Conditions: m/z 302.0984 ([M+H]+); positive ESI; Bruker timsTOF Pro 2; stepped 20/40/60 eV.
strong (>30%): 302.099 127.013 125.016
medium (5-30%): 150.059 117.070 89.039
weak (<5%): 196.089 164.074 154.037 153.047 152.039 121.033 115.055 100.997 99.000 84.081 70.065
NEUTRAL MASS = 301.0903
PRECURSOR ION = C14H21ClNO2S+
FRAGMENTS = 196.089 C11H15ClN+, 150.059 C5H12NO2S+, 125.016 C7H6Cl+, 117.070 C9H9+, 89.039 C7H5+
DIAGNOSTIC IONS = 125.016 = chlorobenzyl
FORMULA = C14H20ClNO2S
RDBE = 5
GROUPS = tertiary amine, benzene ring, aryl chloride
SMILES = CC1CS(=O)(=O)CCN1CCCc1ccc(Cl)cc1
